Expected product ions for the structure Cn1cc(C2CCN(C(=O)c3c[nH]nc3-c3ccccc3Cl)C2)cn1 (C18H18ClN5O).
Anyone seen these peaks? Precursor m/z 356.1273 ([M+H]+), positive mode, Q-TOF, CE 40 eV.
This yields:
205.0170 (999), 178.0063 (50), 152.1191 (44), 135.0924 (55), 123.0926 (45)
CCS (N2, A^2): 182.1
